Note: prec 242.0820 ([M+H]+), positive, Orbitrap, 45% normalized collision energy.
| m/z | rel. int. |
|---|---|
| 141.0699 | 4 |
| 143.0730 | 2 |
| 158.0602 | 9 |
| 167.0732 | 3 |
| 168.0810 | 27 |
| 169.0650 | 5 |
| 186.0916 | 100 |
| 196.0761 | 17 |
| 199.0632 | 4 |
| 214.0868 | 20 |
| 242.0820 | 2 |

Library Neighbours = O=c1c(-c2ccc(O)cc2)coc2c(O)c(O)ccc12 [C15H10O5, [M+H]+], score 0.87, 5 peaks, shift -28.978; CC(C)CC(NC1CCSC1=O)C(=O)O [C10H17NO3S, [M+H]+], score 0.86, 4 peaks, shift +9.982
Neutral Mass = 241.0739
Formula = C14H11NO3
Fragments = 214.0868 C13H12NO2+, 196.0761 C13H10NO+, 186.0916 C12H12NO+, 168.0810 C12H10N+, 158.0602 C10H8NO+
Neutral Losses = CO (carbon monoxide) to 214.0868
Smiles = c1cccc2c1C1=C(C(=O)C2=O)C(C)(C)C(=O)N1
